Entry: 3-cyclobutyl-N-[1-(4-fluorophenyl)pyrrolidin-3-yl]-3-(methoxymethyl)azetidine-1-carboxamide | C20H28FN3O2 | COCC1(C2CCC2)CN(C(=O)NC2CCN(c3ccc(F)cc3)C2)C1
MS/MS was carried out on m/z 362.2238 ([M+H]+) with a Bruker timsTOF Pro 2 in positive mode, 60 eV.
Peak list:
164.088:100 122.040:80 162.072:37 95.029:25 79.054:23 136.056:20 77.039:20 91.054:15
